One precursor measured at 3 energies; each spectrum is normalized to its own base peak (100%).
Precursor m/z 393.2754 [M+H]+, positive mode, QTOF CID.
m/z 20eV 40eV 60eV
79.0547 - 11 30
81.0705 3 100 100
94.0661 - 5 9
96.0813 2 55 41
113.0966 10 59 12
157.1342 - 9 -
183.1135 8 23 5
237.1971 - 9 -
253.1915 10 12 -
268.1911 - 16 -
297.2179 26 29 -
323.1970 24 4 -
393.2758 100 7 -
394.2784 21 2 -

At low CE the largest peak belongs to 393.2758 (C22H37N2O4+); by high CE, 81.0705 (C6H9+) is largest.
Q: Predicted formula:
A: C22H36N2O4
Q: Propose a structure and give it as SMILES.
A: COC(C(=O)N1CCOC2(CCN(C(=O)C(C)C3CC3)CC2)C1)C1CCCC1
